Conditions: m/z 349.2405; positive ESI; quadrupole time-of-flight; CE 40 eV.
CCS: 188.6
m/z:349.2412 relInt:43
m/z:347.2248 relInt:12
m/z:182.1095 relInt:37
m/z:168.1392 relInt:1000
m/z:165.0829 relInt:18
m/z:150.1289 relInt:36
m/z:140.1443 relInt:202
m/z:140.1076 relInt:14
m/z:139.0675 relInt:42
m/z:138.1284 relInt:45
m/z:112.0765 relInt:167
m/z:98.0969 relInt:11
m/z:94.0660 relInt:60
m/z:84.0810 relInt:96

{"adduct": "[M+H]+", "formula": "C19H29FN4O", "precursor_ion": "C19H30FN4O+", "fragments": "182.1095 C9H13FN3+, 168.1392 C10H18NO+, 140.1443 C9H18N+, 139.0675 C7H8FN2+, 138.1284 C9H16N+, 112.0765 C6H10NO+, 84.0810 C5H10N+", "smiles": "CC(C)CN1CCC(C(=O)N2CCN(c3ccc(F)cn3)CC2)CC1", "name": "1-(5-fluoropyridin-2-yl)-4-[1-(2-methylpropyl)piperidine-4-carbonyl]piperazine"}
